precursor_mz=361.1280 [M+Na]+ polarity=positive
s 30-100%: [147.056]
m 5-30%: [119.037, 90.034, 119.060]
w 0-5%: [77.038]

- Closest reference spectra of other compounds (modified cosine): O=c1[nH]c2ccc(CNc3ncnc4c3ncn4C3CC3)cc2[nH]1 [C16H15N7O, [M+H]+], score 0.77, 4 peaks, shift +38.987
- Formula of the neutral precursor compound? C18H18N4O3
- Which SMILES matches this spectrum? COC(=O)Nc1cccc(NCc2noc(Cc3ccccc3)n2)c1
- Record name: methyl N-(3-{[(5-benzyl-1,2,4-oxadiazol-3-yl)methyl]amino}phenyl)carbamate
- MS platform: Bruker timsTOF Pro 2
- Collision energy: 60 eV
- Collision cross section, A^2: 173.8
